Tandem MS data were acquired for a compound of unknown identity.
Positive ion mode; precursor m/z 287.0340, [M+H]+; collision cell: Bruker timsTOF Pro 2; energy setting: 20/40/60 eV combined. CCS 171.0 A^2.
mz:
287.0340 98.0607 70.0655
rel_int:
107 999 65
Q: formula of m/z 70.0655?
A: C4H8N+
Q: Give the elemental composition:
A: C12H12Cl2N2O2
Q: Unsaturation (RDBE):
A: 7
Q: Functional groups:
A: amide, lactam, benzene ring, aryl chloride
Q: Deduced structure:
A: c1c(NC(=O)C2CCCC(=O)N2)ccc(Cl)c1Cl
